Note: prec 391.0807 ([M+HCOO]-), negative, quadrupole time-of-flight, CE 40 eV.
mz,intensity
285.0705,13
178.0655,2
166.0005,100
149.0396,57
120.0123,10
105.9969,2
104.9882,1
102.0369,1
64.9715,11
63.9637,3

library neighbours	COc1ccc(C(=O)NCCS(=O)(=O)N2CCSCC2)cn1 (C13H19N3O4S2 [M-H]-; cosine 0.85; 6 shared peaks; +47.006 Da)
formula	C14H19FN2O3S2
rdbe	6
smiles	O=C(Cc1ccc(F)cc1)NCCS(=O)(=O)N1CCSCC1
